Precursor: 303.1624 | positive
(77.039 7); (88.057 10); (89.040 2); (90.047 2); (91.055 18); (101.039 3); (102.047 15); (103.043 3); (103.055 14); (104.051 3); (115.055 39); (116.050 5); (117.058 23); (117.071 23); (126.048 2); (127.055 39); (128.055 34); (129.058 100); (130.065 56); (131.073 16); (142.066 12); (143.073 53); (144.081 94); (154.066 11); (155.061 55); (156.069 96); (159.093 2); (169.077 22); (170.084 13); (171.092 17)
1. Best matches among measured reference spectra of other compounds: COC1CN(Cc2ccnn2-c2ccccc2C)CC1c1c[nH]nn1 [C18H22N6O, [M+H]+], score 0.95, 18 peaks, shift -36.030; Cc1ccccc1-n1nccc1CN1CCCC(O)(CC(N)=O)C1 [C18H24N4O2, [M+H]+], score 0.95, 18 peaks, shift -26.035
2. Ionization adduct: [M+H]+
3. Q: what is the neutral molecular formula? C16H19FN4O
4. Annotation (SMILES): N1(Cc2ccnn2-c2ccccc2C)CC(F)CC1C(N)=O
5. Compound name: (2S,4R)-4-fluoro-1-{[1-(2-methylphenyl)-1H-pyrazol-5-yl]methyl}pyrrolidine-2-carboxamide
6. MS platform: Bruker timsTOF Pro 2
7. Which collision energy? 60 eV
8. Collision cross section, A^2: 165.3
